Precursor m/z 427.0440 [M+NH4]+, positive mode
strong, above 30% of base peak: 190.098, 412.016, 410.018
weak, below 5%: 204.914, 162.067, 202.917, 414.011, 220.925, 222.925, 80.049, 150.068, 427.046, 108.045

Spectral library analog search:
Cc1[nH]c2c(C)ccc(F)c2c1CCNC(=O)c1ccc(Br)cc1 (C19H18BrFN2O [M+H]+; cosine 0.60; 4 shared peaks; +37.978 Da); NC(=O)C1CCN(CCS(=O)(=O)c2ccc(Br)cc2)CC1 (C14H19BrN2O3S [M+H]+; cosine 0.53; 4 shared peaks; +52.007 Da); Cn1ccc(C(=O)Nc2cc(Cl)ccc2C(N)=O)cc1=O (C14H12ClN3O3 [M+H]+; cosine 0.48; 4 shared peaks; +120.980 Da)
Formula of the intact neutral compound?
C16H16BrN3O3S
Write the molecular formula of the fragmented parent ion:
C16H20BrN4O3S+
Note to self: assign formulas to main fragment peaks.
410.018 C16H17BrN3O3S+; 202.917 C6H4BrOS+; 190.098 C10H12N3O+; 162.067 C8H8N3O+
Index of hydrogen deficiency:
10
Canonical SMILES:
CC(C)(c1noc(C2(C#N)CCC2)n1)S(=O)(=O)c1ccc(Br)cc1
MS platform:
Bruker timsTOF Pro 2
Which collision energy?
20 eV
Collision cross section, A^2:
193.1
